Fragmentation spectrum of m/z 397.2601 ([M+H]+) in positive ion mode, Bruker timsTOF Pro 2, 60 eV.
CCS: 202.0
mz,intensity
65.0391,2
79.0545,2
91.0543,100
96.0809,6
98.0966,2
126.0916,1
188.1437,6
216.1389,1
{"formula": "C23H32N4O2", "smiles": "CC1(C(=O)NC2CC(Cn3cccn3)CC2O)CCN(Cc2ccccc2)CC1"}
